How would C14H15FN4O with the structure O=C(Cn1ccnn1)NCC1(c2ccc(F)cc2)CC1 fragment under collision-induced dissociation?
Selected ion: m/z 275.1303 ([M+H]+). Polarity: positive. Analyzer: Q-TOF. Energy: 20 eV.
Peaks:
275.131 100 C14H16FN4O+
149.077 69 C10H10F+
121.046 20 C8H6F+
161.077 9
99.056 6
109.045 5 C7H6F+
206.098 5 C12H13FNO+
127.062 3 C4H7N4O+
178.067 3 C10H9FNO+
137.041 2
